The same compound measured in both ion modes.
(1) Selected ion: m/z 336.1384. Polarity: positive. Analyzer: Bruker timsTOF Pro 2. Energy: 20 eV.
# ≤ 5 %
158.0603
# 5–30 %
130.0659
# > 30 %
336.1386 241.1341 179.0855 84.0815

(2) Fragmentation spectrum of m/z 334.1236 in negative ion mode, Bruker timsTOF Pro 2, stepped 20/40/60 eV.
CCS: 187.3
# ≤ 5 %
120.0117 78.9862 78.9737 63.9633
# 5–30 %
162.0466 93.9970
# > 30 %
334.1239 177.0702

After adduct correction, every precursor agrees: 335.1311 from 336.1384 as [M+H]+, 335.1309 from 334.1236 as [M-H]-.
FORMULA: C16H21N3O3S
FRAGMENTS: from the [M+H]+ precursor, 241.1341 C15H17N2O+; 158.0603 C10H8NO+; 130.0659 C9H8N+; 84.0815 C5H10N+
SMILES: c1cc(C#N)ccc1CCC(=O)N1CCC(NS(C)(=O)=O)CC1
